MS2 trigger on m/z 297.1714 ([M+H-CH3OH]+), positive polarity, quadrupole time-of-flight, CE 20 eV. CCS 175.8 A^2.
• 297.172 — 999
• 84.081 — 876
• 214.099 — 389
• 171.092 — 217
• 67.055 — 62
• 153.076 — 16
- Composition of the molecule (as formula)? C18H24N4O2
- SMILES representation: COC1(CNC(=O)NCc2cccc(-c3cnn(C)c3)c2)CCC1
